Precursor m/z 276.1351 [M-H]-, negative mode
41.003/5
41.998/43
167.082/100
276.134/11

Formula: C14H19N3O3
Fragments: 167.082 C8H11N2O2-; 41.998 CNO-; 41.003 C2HO-
Smiles: NC(=O)C1(NC(=O)c2cc(C3CC3)no2)CCCCC1
Instrument: Orbitrap ID-X, MSn scans merged into one pseudo-MS2
Collision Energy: NCE 20/30/40/60 merged
